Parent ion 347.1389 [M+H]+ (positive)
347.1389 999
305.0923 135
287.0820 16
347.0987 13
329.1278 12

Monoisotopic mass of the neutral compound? 346.1309
Molecular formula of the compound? C16H19ClN6O
Peak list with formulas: 305.0923 C13H14ClN6O+
What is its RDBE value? 10
Is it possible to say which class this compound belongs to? Purines and purine derivatives
Candidate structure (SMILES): CC(C)n1cnc2c(Nc3cccc(Cl)c3)nc(NCCO)nc21
MS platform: Orbitrap ID-X
Which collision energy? NCE 20
